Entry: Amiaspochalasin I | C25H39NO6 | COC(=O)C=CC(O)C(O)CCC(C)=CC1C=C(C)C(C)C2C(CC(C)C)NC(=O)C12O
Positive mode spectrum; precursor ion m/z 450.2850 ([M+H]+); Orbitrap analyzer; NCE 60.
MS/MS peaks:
119.0854:999 C9H11+;86.0962:554 C5H12N+;93.0697:386 C7H9+;121.0647:383 C8H9O+;131.0855:286 C10H11+;159.1168:278 C12H15+;121.1010:251 C9H13+;107.0853:241 C8H11+;105.0696:228 C8H9+;173.1326:203 C13H17+;91.0540:199 C7H7+;79.0540:189 C6H7+
